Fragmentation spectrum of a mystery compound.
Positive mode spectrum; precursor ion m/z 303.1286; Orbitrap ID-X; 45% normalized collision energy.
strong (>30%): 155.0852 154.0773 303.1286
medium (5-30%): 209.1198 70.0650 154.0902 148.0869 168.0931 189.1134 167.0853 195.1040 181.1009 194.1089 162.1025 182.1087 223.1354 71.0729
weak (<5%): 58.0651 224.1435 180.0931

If [M+H]+ is correct, the neutral compound is 303.1286 - 1.0073 = 302.1213 Da.
Against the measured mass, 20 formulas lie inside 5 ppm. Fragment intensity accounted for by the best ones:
C12H19FN4O2S +0.2 ppm, 100%
C10H13F3N8 -0.7 ppm, 97%
C20H15FN2 -2.0 ppm, 87%
C15H18N4OS +3.9 ppm, 92%
Flag: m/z 223.1354 has no C10H13F3N8-derived formula; C12H19FN4O2S gives C11H16FN4+.
The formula C12H19FN4O2S best accounts for the observed fragments, at +0.2 ppm and RDBE 5.
Product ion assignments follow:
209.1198 C10H14FN4+, loss of C2H6O2S
168.0931 C8H11FN3+, loss of C4H9NO2S
154.0773 C7H9FN3+, loss of C5H11NO2S
148.0869 C8H10N3+, loss of C4H10FNO2S
70.0650 C4H8N+, loss of C8H12FN3O2S; pyrrolinium (proline/pyrrolidine immonium)
Proposed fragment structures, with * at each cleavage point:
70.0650 *C1CCN(*)C1
We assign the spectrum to N-[1-(6-ethyl-5-fluoropyrimidin-4-yl)pyrrolidin-3-yl]-N-methylmethanesulfonamide, formula C12H19FN4O2S, SMILES CCc1ncnc(N2CCC(N(C)S(C)(=O)=O)C2)c1F.
